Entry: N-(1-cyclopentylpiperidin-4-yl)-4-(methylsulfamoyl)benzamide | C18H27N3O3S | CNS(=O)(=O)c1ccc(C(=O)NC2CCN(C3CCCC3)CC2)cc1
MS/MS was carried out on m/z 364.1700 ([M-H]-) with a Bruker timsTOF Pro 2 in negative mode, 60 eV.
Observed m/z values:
77.040	7
93.998	34
104.050	8
106.067	100
132.080	4
139.993	15
148.063	5
149.074	5
